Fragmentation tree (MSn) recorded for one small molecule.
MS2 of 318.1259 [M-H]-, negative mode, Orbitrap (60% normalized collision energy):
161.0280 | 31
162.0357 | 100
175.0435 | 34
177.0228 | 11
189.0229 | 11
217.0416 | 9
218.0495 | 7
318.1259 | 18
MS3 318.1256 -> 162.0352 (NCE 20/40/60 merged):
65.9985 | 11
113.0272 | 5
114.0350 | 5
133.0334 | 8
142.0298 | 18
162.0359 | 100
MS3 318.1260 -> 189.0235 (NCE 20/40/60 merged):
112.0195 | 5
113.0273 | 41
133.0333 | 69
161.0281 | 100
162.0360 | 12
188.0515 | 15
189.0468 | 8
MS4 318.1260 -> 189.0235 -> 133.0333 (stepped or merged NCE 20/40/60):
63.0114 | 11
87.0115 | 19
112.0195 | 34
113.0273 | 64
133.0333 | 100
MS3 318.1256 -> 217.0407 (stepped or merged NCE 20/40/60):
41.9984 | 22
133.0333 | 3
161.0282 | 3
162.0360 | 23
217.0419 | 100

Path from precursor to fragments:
C16H17FN3O3- -(C6H13N2O)-> C10H4FNO2- -(C2O2)-> C8H4FN-
Q: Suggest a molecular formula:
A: C16H18FN3O3
Q: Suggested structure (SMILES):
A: O=C(NCCN1CCOCC1)c1c[nH]c2c(F)cccc2c1=O
